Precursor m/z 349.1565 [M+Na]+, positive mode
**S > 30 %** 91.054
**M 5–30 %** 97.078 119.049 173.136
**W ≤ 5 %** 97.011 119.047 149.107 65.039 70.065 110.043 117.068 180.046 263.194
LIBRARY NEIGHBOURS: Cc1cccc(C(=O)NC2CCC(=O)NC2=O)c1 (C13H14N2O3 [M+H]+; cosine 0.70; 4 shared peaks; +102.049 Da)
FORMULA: C16H26N2O3S
FRAGMENTS: 119.049 C8H7O+, 91.054 C7H7+, 70.065 C4H8N+, 65.039 C5H5+
GROUPS: alcohol; sulfonamide; benzene ring; piperidine
SMILES: C1C(C)CN(S(=O)(=O)NCC(O)Cc2ccccc2)CC1C
INSTRUMENT: Bruker timsTOF Pro 2
COLLISION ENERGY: 60 eV
CCS: 181.2
